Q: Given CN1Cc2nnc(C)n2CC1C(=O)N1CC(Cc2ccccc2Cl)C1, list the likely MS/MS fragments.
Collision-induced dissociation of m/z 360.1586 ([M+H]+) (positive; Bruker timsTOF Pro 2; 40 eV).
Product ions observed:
82.066 60 C5H8N+
110.072 118 C5H8N3+
123.092 57 C7H11N2+
125.016 131 C7H6Cl+
151.098 999 C7H11N4+
165.047 63 C10H10Cl+
179.094 95 C8H11N4O+
360.161 63 C18H23ClN5O+
CCS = 187.2
